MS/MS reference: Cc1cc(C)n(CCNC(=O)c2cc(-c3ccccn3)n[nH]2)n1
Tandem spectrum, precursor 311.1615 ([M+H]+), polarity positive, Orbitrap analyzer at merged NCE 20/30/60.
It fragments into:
mz,intensity,formula
45.0334,25,
116.0493,347,
123.0916,22,C7H11N2+
134.0599,31,
142.0525,24,
143.0602,33,
171.0664,427,C9H7N4+
172.0504,96,C9H6N3O+
190.0610,89,
215.0926,999,C11H11N4O+
311.1612,297,C16H19N6O+
